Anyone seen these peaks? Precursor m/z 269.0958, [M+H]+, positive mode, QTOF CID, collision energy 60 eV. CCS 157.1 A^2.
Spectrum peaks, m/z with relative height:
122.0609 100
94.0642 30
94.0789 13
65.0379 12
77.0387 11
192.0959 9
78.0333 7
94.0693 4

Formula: C12H16N2O3S
Smiles: Cc1ccc(C(=O)NC2(C(=O)O)CCSC2)n1C
